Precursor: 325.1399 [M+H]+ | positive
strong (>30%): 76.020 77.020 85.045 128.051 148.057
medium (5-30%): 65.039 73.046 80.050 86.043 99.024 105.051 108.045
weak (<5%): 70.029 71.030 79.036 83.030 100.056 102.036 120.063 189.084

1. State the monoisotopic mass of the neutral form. 324.1319
2. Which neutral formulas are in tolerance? C13H22F2N2O3S (+2.2 ppm), C14H15F3N6 (+4.9 ppm), C11H19F3N6S (-5.5 ppm); 49 CHNOPSFCl formulas within 10 ppm
3. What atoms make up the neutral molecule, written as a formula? C13H22F2N2O3S
4. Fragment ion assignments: 148.057 C6H8F2NO+; 85.045 C5H6F+; 77.020 C3H3F2+
5. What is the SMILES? CC(CS(C)(=O)=O)N(C(=O)N1CCC(F)(F)CC1)C1CC1
6. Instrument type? Bruker timsTOF Pro 2
7. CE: 60 eV
8. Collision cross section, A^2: 166.4
